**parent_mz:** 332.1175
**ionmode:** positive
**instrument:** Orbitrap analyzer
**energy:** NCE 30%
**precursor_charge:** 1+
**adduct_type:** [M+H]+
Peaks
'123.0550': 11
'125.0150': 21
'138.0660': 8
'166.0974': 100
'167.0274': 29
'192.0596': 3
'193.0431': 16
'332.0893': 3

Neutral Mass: 331.1103
Precursor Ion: C15H18N5O2S+
Fragments: 193.0431 C9H9N2OS+, 167.0274 C7H7N2OS+, 166.0974 C8H12N3O+, 138.0660 C6H8N3O+, 123.0550 C6H7N2O+
Formula: C15H17N5O2S
Rdbe: 10
Groups: amide; thiophene; pyrazole; pyrimidine
Smiles: CCn1nccc1C(=O)NCCn1c(C)nc2sccc2c1=O
